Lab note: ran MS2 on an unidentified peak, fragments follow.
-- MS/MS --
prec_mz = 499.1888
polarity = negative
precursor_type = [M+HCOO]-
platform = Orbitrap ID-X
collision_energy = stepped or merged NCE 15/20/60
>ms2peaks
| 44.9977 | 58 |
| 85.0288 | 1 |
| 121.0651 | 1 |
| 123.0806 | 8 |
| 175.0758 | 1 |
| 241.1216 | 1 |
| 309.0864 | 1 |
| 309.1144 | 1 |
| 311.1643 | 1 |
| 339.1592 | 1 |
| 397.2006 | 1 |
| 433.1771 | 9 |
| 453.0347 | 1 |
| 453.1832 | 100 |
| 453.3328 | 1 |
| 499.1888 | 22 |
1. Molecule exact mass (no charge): 454.1922
2. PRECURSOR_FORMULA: C25H33ClFO7-
3. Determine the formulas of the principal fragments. 453.1832 C24H31ClFO5-, 433.1771 C24H30ClO5-, 123.0806 C8H11O-
4. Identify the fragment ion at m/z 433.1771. C24H30ClO5-
5. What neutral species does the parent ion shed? CH2O2 (formic acid from the adduct) to 453.1832
6. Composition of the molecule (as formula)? C24H32ClFO5
7. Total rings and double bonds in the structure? 8
8. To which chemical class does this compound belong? Steroids and steroid derivatives / Pregnane steroids
9. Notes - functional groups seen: ketone, alcohol, steroid-type tetracycle
10. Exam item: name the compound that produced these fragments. halcinonide
11. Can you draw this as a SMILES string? CC1(C)OC2CC3C4CCC5=CC(=O)CCC5(C)C4(F)C(O)CC3(C)C2(C(=O)CCl)O1
